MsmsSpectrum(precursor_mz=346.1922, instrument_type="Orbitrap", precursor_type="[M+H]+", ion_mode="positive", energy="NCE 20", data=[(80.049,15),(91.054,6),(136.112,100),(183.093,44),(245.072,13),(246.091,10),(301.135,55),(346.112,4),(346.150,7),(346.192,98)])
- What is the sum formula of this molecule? C19H24FN3O2
- Any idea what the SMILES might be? CC(C)CC(C(=O)Nc1ccc(F)c(C(=O)N(C)C)c1)n1cccc1
- Proper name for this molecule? 2-fluoro-N,N-dimethyl-5-{[4-methyl-2-(1H-pyrrol-1-yl)pentanoyl]amino}benzamide
